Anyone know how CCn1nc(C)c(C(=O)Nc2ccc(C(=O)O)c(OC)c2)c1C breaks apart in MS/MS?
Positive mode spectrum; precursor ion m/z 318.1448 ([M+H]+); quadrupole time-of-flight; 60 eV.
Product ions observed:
strong (>30%): 123.056
medium (5-30%): 97.076 108.021 136.016 151.087
weak (<5%): 82.029 95.049 95.061 109.076 122.048 125.108 150.055
CCS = 181.6
